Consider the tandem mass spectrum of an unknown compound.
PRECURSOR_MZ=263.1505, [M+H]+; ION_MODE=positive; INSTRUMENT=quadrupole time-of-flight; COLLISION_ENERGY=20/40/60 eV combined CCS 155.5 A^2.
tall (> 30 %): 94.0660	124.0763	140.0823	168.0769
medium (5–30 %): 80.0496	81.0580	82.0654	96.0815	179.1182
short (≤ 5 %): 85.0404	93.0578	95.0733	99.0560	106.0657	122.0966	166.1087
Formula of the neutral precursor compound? C13H18N4O2. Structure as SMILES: c1ccc(C2COCCN2Cc2nnc(C)o2)n1C.
